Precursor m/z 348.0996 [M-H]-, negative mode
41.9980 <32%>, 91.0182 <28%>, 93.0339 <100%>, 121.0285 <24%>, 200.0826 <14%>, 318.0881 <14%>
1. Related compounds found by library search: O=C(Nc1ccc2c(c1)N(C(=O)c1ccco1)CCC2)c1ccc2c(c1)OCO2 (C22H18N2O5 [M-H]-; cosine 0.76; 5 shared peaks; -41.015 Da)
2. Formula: C19H15N3O4
3. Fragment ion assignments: 318.0881 C18H12N3O3-, 200.0826 C11H10N3O-, 41.9980 CNO-
4. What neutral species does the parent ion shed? CH2O (formaldehyde) to 318.0881
5. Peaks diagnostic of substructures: 41.9980 = cyanate
6. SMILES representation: Cn1nc(-c2ccc(NC(=O)c3ccc4c(c3)OCO4)cc2)ccc1=O
7. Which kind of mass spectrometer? Orbitrap ID-X
8. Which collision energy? NCE 60
